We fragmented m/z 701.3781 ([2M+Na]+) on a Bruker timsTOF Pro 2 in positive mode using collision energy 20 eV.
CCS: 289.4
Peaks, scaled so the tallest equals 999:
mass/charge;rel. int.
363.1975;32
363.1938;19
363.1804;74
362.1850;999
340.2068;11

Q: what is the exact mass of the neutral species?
339.1947
Empirical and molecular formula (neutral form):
C20H25N3O2
MS2 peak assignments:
362.1850 C20H25N3NaO2+
